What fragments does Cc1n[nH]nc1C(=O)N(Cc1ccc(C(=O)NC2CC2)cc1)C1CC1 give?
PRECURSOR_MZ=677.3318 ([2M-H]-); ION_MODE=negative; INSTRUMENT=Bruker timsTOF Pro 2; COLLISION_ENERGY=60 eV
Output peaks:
338.161 100
215.082 16
283.119 4
94.066 2
